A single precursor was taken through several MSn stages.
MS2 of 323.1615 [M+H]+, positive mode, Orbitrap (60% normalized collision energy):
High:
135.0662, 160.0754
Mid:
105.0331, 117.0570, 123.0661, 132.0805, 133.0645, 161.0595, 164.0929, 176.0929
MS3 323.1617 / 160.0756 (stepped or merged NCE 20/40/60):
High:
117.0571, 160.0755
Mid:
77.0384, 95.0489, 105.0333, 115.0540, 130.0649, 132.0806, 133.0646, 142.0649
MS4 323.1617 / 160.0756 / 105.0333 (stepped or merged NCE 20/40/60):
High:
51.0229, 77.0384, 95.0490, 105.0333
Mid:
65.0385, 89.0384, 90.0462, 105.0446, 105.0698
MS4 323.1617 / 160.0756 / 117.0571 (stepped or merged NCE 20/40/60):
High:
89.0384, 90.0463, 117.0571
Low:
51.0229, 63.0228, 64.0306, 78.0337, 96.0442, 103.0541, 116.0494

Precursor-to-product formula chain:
C17H19N6O+, minus C7H9N5 gives C10H10NO+, minus C3H5N gives C7H5O+
C17H19N6O+, minus C7H9N5 gives C10H10NO+, minus C2H3O gives C8H7N+
{"formula": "C17H18N6O", "name": "11-{3-methyl-[1,2,4]triazolo[4,3-a]pyrazin-8-yl}-7,11-diazatricyclo[7.3.1.0^{2,7}]trideca-2,4-dien-6-one", "smiles": "Cc1nnc2c(N3CC4CC(C3)c3cccc(=O)n3C4)nccn12"}
